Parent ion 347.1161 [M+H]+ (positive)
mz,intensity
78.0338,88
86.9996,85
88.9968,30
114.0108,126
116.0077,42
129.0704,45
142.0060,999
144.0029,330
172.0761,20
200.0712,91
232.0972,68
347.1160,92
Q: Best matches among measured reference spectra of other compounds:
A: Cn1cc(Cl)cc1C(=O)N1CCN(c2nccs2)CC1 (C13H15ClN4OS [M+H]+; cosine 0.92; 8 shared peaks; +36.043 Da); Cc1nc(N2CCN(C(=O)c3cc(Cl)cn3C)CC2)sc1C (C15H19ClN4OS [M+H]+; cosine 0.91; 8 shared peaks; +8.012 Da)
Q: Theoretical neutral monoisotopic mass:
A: 346.1084
Q: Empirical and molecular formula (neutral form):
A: C18H19ClN2O3
Q: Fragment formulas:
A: 232.0972 C13H14NO3+; 200.0712 C12H10NO2+; 142.0060 C6H5ClNO+; 114.0108 C5H5ClN+; 78.0338 C5H4N+
Q: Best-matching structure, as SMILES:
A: COC(=O)C1CN(C(=O)c2cc(Cl)cn2C)CC1c1ccccc1
Q: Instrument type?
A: Bruker timsTOF Pro 2
Q: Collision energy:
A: stepped 20/40/60 eV
Q: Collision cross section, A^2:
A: 176.4
